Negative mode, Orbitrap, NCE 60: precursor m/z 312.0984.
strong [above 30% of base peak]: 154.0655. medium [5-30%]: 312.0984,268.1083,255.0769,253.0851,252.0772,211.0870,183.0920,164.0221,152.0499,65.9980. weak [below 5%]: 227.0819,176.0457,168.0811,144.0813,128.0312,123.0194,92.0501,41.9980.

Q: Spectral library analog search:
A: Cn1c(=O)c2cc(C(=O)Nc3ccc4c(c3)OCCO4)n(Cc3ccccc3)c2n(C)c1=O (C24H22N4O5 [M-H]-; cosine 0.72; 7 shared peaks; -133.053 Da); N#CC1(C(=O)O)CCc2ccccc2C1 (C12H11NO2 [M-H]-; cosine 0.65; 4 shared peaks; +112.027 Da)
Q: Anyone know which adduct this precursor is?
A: [M-H]-
Q: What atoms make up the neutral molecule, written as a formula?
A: C16H15N3O4
Q: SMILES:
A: Cn1c(=O)c2c(=O)c(Cc3ccccc3)c(O)[nH]c2n(C)c1=O
